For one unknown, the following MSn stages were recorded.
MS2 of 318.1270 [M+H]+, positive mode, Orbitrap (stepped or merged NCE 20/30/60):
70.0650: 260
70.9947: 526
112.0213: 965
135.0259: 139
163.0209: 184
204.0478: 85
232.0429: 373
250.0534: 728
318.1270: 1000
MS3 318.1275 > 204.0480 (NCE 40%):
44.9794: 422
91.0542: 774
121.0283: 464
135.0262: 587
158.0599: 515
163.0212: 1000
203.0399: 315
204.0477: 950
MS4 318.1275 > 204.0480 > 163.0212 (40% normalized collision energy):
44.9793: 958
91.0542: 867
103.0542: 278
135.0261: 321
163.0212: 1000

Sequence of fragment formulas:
C16H20N3O2S+ -(C5H10N2O)-> C11H10NOS+ -(C2H3N)-> C9H7OS+
What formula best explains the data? C16H19N3O2S. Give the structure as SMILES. Cc1nc(COc2cccc(C(=O)NC3CCNC3)c2)cs1.
